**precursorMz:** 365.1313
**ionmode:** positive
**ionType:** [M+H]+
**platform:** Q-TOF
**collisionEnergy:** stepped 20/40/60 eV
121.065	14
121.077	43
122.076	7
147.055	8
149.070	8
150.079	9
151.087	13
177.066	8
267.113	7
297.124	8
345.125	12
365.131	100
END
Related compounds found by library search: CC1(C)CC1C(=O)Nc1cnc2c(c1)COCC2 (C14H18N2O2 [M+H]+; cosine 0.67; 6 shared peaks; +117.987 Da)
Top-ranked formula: C18H18F2N2O4
Main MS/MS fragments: 151.087 C8H11N2O+, 121.077 C7H9N2+, 121.065 C8H9O+
Connectivity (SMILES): COc1ccc(CC(=O)Nc2cnc3c(c2)COCC3)cc1OC(F)F
